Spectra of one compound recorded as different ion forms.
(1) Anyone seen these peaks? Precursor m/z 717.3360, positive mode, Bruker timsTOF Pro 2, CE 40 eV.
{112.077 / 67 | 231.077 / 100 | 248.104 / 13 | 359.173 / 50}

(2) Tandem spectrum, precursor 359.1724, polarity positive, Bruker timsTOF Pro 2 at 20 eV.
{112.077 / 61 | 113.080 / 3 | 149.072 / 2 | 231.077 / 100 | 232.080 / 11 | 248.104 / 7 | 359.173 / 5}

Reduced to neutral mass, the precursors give 358.1644 from 717.3360 as [2M+H]+; 358.1651 from 359.1724 as [M+H]+.
Formula	C18H22N4O4
Fragments	from the [2M+H]+ precursor, 248.104 C12H14N3O3+; 231.077 C12H11N2O3+; 112.077 C6H10NO+
Smiles	CCc1nc(COc2ccc(C(=O)NC3CCN(C)C(=O)C3)cc2)no1
